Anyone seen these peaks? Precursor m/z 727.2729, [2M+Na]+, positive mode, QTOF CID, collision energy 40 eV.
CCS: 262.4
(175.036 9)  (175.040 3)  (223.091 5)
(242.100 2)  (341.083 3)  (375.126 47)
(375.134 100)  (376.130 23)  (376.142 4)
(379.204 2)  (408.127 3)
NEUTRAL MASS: 352.1423
FORMULA: C20H20N2O4
SMILES: Cc1cc(NC(=O)C2CC=CCC2C(=O)O)ccc1Oc1cccnc1
NAME: 6-{[3-methyl-4-(pyridin-3-yloxy)phenyl]carbamoyl}cyclohex-3-ene-1-carboxylic acid
